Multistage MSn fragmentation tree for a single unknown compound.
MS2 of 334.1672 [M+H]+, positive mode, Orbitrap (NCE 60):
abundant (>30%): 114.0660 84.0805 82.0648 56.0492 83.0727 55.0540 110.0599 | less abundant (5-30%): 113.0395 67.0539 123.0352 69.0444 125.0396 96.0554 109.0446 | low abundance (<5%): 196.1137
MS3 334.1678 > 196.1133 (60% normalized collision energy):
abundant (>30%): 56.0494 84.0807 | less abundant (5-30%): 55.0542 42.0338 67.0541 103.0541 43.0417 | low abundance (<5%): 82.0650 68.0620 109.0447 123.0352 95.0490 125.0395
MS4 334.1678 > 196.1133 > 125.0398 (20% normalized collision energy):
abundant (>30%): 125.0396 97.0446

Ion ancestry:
C16H21FN5O2+ -(C5H6N4O)-> C11H15FNO+ -(C4H9N)-> C7H6FO+
1. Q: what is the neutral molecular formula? C16H20FN5O2
2. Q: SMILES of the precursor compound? O=C(NCc1ncn(C)n1)N1CCCC1COc1ccc(F)cc1
